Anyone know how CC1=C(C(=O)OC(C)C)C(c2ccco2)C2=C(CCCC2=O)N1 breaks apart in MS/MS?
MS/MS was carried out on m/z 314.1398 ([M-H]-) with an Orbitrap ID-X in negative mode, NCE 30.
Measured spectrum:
246.113 999
314.139 282
67.018 105
203.058 69
254.082 55
204.065 30
